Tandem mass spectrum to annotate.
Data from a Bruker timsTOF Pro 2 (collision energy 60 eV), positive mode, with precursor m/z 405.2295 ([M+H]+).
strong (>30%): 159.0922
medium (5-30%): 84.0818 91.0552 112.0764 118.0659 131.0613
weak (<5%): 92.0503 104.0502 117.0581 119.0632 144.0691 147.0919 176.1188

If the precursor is [M+H]+, then M = 405.2295 - 1.0073 = 404.2222 Da.
The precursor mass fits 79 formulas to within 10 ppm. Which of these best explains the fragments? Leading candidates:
C17H28N10S +0.8 ppm, 100%
C24H28N4O2 +2.5 ppm, 98%
C19H29ClN8 +4.6 ppm, 100%
Although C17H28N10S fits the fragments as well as C24H28N4O2 does, the formula is C24H28N4O2 (+2.5 ppm, RDBE 13).
Reading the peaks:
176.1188 C10H14N3+, loss of C14H15NO2
159.0922 C10H11N2+, loss of C14H18N2O2
131.0613 C8H7N2+, loss of C16H22N2O2
118.0659 C8H8N+, loss of C16H21N3O2
112.0764 C6H10NO+, loss of C18H19N3O
91.0552 C7H7+, loss of C17H22N4O2; benzyl/tropylium
84.0818 C5H10N+, loss of C19H19N3O2; tetrahydropyridinium (piperidine type)
Fragments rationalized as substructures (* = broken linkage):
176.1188 *NCc1nc2ccccc2n1CC
159.0922 *Cc1nc2ccccc2n1CC
91.0552 *Cc1ccccc1
84.0818 *C1CCCN(*)C1
Top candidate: N-[(1-ethyl-1H-1,3-benzodiazol-2-yl)methyl]-1-(2-phenylacetyl)piperidine-3-carboxamide, C24H28N4O2, SMILES CCn1c(CNC(=O)C2CCCN(C(=O)Cc3ccccc3)C2)nc2ccccc21
